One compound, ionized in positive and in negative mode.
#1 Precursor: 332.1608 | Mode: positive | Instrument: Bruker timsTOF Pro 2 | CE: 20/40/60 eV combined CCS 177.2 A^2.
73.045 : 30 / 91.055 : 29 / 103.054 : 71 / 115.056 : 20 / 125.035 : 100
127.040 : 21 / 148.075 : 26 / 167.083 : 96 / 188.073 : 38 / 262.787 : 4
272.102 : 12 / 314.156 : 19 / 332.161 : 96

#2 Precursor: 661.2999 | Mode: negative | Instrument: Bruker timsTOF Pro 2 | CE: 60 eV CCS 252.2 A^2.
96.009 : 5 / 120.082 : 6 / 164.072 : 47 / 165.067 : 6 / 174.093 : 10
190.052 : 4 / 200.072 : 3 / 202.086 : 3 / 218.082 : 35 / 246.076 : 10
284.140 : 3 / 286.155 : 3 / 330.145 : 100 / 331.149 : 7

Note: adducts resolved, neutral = 331.1535 from 332.1608 as [M+H]+, 331.1536 from 661.2999 as [2M-H]-.
MolecularFormula: C17H21N3O4
Product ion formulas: from the [2M-H]- precursor, 330.145 C17H20N3O4-; 218.082 C12H12NO3-; 174.093 C11H12NO-; 164.072 C9H10NO2-; 120.082 C8H10N-
Best-matching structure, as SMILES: CC(C)c1noc(CCC(=O)Nc2cccc(CCC(=O)O)c2)n1
Compound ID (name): 3-(3-{3-[3-(propan-2-yl)-1,2,4-oxadiazol-5-yl]propanamido}phenyl)propanoic acid
